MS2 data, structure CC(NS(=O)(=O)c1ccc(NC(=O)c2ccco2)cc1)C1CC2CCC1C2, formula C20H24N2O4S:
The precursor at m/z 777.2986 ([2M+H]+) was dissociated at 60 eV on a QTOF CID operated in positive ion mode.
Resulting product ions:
79.055 34
81.070 432
95.012 47
123.117 533
186.056 126
187.054 31
188.071 155
202.050 72
250.017 630
252.012 53
267.045 999
389.153 76
Collision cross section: 274.5
